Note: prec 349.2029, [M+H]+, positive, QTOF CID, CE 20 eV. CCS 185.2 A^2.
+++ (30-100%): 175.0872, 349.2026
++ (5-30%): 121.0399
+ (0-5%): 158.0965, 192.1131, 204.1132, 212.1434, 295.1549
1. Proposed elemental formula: C21H24N4O
2. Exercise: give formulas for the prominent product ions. 295.1549 C17H19N4O+; 175.0872 C10H11N2O+; 158.0965 C11H12N+; 121.0399 C6H5N2O+
3. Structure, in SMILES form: Cc1cccc2[nH]cc(CCNC(=O)c3ccc(NCC4CC4)nc3)c12
